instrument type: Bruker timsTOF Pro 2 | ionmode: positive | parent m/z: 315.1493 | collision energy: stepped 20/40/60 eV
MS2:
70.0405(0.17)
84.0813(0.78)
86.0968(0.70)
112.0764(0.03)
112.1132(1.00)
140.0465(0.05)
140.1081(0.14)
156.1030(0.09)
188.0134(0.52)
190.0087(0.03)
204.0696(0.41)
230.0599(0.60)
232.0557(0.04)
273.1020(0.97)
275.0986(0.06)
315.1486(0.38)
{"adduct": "[M+H]+", "formula": "C13H22N4O3S", "smiles": "CC(C)n1cnnc1S(=O)(=O)C(C)C(=O)N1CCCCC1"}
